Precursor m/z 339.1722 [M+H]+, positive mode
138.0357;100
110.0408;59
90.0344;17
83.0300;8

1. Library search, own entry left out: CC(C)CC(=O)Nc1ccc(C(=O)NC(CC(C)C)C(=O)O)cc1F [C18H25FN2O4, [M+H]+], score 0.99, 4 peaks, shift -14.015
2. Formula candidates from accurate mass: C17H23FN2O4 (+2.2 ppm), C20H22F4 (-2.5 ppm), C13H28ClN4O2P (+3.2 ppm), C12H23F5N2O3 (+6.0 ppm), C18H24F2N2S (+6.2 ppm); 45 CHNOPSFCl formulas within 10 ppm
3. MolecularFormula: C17H23FN2O4
4. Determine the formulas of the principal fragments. 138.0357 C7H5FNO+, 110.0408 C6H5FN+, 90.0344 C6H4N+
5. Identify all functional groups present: carboxylic acid, amide, benzene ring, aryl fluoride
6. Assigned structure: CC(C)CC(=O)Nc1ccc(C(=O)NC(C(=O)O)C(C)C)cc1F
7. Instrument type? Bruker timsTOF Pro 2
8. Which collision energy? 60 eV
9. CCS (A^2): 188.7
